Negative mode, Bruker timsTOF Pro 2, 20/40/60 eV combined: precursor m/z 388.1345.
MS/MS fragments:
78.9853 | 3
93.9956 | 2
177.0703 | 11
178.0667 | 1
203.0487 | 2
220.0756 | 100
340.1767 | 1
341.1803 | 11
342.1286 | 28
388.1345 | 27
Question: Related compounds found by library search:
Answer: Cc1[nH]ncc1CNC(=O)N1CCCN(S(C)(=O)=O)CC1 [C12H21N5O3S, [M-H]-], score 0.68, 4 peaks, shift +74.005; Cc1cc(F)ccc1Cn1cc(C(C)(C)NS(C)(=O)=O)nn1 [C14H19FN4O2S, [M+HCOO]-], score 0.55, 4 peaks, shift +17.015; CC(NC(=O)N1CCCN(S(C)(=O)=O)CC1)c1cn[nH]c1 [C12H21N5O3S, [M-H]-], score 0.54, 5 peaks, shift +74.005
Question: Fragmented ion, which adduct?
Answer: [M+HCOO]-
Question: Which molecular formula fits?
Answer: C15H22FN3O3S
Question: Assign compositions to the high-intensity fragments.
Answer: 342.1286 C15H21FN3O3S-, 220.0756 C7H14N3O3S-, 177.0703 C6H13N2O2S-, 78.9853 CH3O2S-
Question: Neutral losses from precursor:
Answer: CH2O2 (formic acid from the adduct) to 342.1286
Question: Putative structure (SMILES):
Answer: CS(=O)(=O)N1CCCC(NC(=O)NCCc2cccc(F)c2)C1
